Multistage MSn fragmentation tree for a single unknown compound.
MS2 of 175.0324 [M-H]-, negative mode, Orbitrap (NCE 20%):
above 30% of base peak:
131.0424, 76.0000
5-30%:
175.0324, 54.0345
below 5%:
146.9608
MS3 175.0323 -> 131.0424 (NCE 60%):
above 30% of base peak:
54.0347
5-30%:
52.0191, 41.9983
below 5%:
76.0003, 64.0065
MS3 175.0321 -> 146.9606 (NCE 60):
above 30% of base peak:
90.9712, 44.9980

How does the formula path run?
C6H5F2N2O2- -(CO2)-> C5H5F2N2-
Formula: C6H6F2N2O2
Smiles: O=C(O)c1cc(C(F)F)nn1C
Name: 3-(DIFLUOROMETHYL)-1-METHYL-1H-PYRAZOLE-5-CARBOXYLIC ACID
